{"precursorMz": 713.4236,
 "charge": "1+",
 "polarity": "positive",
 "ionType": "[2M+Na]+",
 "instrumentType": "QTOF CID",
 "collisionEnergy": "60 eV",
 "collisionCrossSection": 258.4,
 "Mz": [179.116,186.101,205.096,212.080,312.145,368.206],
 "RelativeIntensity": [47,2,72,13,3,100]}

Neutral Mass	345.2165
Precursor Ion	C36H54N10NaO4+
Fragments	368.206 C18H27N5NaO2+; 312.145 C16H18N5O2+; 212.080 C10H11N3NaO+; 205.096 C9H14N2NaO2+; 179.116 C8H16N2NaO+
Formula	C18H27N5O2
Rdbe	8
Groups	amide, nitrile, urea, piperidine
Smiles	CC(C)(C)n1cc(C#N)cc1NC(=O)NCCC(=O)N1CCCCC1
